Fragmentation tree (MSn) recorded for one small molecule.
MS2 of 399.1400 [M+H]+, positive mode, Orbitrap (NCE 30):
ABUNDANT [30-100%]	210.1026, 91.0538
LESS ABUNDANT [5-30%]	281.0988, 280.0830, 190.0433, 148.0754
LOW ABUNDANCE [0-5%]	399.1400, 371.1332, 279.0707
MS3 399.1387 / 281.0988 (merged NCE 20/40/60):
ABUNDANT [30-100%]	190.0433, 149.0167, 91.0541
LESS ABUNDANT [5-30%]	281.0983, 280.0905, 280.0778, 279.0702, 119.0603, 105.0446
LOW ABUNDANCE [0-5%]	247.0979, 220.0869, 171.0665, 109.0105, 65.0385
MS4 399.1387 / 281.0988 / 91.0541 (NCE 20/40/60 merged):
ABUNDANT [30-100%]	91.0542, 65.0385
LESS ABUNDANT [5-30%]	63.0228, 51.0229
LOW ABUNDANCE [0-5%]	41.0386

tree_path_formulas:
C22H19N6S+, minus C6H4N3 gives C16H15N3S+, minus C9H8N3S gives C7H7+
1. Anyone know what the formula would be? C22H18N6S
2. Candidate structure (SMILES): c1ccc(CSc2nnc(Cn3nnc4ccccc43)n2-c2ccccc2)cc1
